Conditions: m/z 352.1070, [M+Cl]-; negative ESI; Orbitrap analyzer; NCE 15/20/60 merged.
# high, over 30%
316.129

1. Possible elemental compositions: C16H19N3O4 (+0.1 ppm), C12H23F3NO3P (+2.6 ppm), C11H20ClN7O2 (+2.8 ppm), C10H25Cl2N5O2 (-2.9 ppm), C9H16F5N7 (-3.6 ppm); 21 CHNOPSFCl formulas within 5 ppm
2. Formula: C16H19N3O4
3. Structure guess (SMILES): O=C(O)CCN(CC1CCCO1)C(=O)c1ccc2[nH]ncc2c1
4. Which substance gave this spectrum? 3-[1-(1H-indazol-5-yl)-N-[(oxolan-2-yl)methyl]formamido]propanoic acid
